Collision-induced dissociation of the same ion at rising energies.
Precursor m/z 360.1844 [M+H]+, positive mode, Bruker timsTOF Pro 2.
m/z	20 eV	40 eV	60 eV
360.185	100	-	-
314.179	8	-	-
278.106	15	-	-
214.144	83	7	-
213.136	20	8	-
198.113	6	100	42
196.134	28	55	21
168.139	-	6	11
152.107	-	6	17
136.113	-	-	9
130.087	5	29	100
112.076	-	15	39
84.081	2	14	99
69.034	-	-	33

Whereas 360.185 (C17H30NO5S+) is the most intense fragment under gentle conditions, 130.087 (C6H12NO2+) prevails under harsh ones.
1. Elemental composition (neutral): C17H29NO5S
2. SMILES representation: C1CN(C(=O)C(C(C)C)S(=O)(=O)C2CCCCC2)CC1(C)C(=O)O
3. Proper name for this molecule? 1-[2-(cyclohexanesulfonyl)-3-methylbutanoyl]-3-methylpyrrolidine-3-carboxylic acid
